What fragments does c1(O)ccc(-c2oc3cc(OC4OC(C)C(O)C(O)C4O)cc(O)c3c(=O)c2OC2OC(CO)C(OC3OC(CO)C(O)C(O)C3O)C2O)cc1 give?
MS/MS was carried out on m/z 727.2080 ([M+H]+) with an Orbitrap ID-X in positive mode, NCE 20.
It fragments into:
85.0281; I=6 "C4H5O2+"
97.0282; I=3 "C5H5O2+"
115.0387; I=3 "C5H7O3+"
127.0387; I=3 "C6H7O3+"
133.0493; I=5 "C5H9O4+"
145.0493; I=5 "C6H9O4+"
287.0554; I=100 "C15H11O6+"
433.1133; I=27 "C21H21O10+"
